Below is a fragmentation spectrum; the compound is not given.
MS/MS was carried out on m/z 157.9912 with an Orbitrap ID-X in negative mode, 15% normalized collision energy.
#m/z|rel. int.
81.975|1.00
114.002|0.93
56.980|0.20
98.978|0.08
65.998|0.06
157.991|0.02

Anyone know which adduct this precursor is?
[M-H]-
Product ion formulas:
114.002 C4H4NOS-; 98.978 C3HNOS-; 81.975 C3NS-
What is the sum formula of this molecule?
C5H5NO3S
Hydrogen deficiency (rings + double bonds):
4
Which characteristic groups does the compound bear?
carboxylic acid, methoxy
Output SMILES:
COc1cc(C(=O)O)sn1
